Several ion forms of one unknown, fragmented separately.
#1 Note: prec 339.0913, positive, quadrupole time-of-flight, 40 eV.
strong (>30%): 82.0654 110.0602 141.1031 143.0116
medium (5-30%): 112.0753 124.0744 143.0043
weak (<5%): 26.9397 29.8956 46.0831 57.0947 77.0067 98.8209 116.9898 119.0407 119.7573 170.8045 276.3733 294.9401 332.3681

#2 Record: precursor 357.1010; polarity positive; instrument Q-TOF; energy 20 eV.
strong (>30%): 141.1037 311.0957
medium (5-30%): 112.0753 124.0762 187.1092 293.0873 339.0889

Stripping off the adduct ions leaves 356.0946 from 339.0913 as [M+H-H2O]+; 356.0937 from 357.1010 as [M+H]+.
Formula	C16H18ClFN2O4
Fragments	from the [M+H]+ precursor, 339.0889 C16H17ClFN2O3+; 311.0957 C15H17ClFN2O2+; 141.1037 C7H13N2O+; 124.0762 C7H10NO+; 112.0753 C6H10NO+
Smiles	CNC(=O)C1CCC(C(=O)O)N(C(=O)Cc2ccc(Cl)c(F)c2)C1
